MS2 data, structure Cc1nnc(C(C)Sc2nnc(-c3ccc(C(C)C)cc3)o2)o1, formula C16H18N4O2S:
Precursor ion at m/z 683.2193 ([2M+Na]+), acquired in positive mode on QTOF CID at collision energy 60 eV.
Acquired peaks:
Big peaks (30-100%): 70.065 111.055 203.107 208.016 353.104. Mid-size peaks (5-30%): 143.028 189.106.
CCS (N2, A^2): 261.0
